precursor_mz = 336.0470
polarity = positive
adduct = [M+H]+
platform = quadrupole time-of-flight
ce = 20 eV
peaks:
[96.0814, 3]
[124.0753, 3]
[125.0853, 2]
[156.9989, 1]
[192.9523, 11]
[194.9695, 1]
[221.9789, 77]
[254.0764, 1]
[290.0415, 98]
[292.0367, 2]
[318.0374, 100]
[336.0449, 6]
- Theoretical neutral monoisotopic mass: 335.0394
- Formula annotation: C13H15ClFNO4S
- Major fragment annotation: 318.0374 C13H14ClFNO3S+, 290.0415 C12H14ClFNO2S+, 221.9789 C7H6ClFNO2S+, 192.9523 C6H3ClFO2S+, 96.0814 C6H10N+
- What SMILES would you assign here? CCC1C(C(=O)O)CCN1S(=O)(=O)c1cc(F)cc(Cl)c1
